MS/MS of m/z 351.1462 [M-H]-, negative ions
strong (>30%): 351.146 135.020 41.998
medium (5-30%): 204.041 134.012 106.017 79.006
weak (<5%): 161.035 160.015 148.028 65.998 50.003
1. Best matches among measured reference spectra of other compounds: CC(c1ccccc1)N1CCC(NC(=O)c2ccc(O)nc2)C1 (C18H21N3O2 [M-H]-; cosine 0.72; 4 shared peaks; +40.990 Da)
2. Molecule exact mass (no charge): 352.1535
3. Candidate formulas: C19H20N4O3 (-0.2 ppm), C14H29ClN4S2 (+3.6 ppm), C12H17FN10O2 (+4.2 ppm); 30 CHNOPSFCl formulas within 5 ppm
4. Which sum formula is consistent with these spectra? C19H20N4O3
5. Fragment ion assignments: 204.041 C9H6N3O3-; 135.020 C6H3N2O2-; 134.012 C6H2N2O2-; 106.017 C5H2N2O-; 41.998 CNO-
6. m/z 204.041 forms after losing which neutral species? C10H13N
7. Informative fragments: 41.998 = cyanate
8. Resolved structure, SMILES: Cc1cccc(N2CCN(C(=O)c3ccc4oc(=O)[nH]c4n3)CC2)c1C
9. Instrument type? Orbitrap ID-X, MSn scans merged into one pseudo-MS2
10. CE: NCE 20/40/60 merged
